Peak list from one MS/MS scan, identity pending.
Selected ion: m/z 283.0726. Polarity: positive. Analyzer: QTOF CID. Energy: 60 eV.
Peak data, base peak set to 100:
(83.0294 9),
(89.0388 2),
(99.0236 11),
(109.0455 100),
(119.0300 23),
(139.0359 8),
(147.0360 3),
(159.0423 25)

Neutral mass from [M+H]+: 283.0726 - 1.0073 = 282.0653 Da.
Of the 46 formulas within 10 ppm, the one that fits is C10H13F3N2O2S (+1.2 ppm, RDBE 4).
Fragment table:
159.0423 C8H6F3+, loss of C2H8N2O2S
139.0359 C8H5F2+, loss of C2H9FN2O2S
Our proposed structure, Cc1ccc(S(=O)(=O)NCCN)cc1C(F)(F)F, matches the formula C10H13F3N2O2S.
